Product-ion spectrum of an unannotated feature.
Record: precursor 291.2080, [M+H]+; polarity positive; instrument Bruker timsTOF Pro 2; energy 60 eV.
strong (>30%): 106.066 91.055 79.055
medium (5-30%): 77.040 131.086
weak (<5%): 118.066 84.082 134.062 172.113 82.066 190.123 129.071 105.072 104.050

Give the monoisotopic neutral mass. 290.1994. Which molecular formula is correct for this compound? C17H26N2O2. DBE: 6. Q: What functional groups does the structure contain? amide; tertiary amine; benzene ring; piperidine. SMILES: CC(C)COC1CCN(C(C(N)=O)c2ccccc2)CC1.
